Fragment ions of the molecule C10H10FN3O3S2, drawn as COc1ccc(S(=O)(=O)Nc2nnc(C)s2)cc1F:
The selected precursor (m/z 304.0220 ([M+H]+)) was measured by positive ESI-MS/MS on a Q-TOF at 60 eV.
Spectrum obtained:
strong (>30%): 75.0244 77.0396 95.0298 [C6H4F+] 110.0169
medium (5-30%): 74.0165 79.0190 82.0221 [C5H3F+] 90.0463 107.0137 113.0405 [C6H6FO+] 125.0058 [C6H5OS+] 125.0384 141.0346
weak (<5%): 73.0086 74.0114 81.0141 [C5H2F+] 92.0262 94.0224 97.0119 97.0466
